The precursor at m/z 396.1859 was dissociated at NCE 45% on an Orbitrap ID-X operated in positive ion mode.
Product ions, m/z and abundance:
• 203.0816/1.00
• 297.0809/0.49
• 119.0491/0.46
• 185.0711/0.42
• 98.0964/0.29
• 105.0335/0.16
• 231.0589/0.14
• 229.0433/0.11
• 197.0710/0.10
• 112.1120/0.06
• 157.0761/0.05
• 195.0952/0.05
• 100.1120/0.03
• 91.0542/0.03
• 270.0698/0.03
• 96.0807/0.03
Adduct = [M+H]+
Formula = C21H25N5OS
Groups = amide, tertiary amine, benzene ring, piperidine, imidazole, thiazole
Smiles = CC1CCCN(Cc2csc(NC(=O)c3cccc(Cn4ccnc4)c3)n2)C1
